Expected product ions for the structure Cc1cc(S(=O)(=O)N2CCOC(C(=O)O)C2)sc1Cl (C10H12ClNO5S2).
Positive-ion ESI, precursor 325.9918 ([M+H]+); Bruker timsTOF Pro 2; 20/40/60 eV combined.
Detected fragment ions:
> 84.0453 ... 0.41
> 86.0609 ... 0.07
> 87.0006 ... 0.42
> 118.9712 ... 0.69
> 130.9716 ... 0.12
> 146.9665 ... 0.25
> 166.0175 ... 0.18
> 178.9393 ... 0.24
> 194.9338 ... 0.68
> 198.0153 ... 0.07
> 279.9866 ... 1.00
